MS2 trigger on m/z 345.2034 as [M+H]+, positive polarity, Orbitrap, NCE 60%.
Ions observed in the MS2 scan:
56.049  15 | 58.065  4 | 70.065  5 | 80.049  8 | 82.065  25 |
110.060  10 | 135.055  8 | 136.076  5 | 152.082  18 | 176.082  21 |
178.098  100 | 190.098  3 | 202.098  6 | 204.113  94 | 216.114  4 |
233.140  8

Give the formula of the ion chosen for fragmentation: C17H25N6O2+. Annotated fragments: 204.113 C11H14N3O+, 178.098 C9H12N3O+, 176.082 C9H10N3O+, 152.082 C7H10N3O+, 110.060 C6H8NO+, 82.065 C5H8N+, 80.049 C5H6N+, 56.049 C3H6N+. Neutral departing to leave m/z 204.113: C6H11N3O. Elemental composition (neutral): C17H24N6O2. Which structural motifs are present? tertiary amine, aniline nitrogen, piperazine, pyrimidine. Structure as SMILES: CC(C)c1noc(CN2CCN(c3nc(C4CC4)cc(=O)[nH]3)CC2)n1.
